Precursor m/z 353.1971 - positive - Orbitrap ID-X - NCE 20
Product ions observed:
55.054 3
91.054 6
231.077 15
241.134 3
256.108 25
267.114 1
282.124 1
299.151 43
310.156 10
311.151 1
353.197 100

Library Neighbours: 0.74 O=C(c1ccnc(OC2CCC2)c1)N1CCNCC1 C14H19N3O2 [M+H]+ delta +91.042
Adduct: [M+H]+
Formula: C20H24N4O2
Precursor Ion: C20H25N4O2+
Fragments: 310.156 C18H20N3O2+, 299.151 C16H19N4O2+, 256.108 C14H14N3O2+, 91.054 C7H7+, 55.054 C4H7+
Diagnostic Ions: 91.054 = benzyl/tropylium
Smiles: O=C(c1cnc(OCc2ccccc2)cn1)N1CCN(CC2CC2)CC1
